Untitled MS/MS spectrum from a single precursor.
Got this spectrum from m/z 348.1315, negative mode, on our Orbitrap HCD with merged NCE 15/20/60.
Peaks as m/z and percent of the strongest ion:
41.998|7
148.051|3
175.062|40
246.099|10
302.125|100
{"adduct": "[M+HCOO]-", "formula": "C14H17N5O3", "smiles": "CCC(=O)NC(C)C(=O)Nc1cccc(-c2n[nH]c(=O)[nH]2)c1"}
